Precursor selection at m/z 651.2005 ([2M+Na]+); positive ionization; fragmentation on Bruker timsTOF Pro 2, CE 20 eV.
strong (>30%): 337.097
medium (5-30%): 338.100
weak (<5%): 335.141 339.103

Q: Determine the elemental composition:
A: C17H15FN2O3
Q: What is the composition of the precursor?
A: C34H30F2N4NaO6+
